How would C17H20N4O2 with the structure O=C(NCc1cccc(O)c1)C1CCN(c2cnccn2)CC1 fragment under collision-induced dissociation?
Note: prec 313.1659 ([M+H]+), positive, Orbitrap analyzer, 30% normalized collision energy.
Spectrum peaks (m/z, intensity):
> 71.060=0.05
> 107.049=0.16 (C7H7O+)
> 108.055=0.25 (C5H6N3+)
> 162.102=0.44 (C9H12N3+)
> 190.097=1.00 (C10H12N3O+)
> 216.102=0.03 (C13H14NO2+)
> 272.080=0.02
> 313.166=0.27 (C17H21N4O2+)
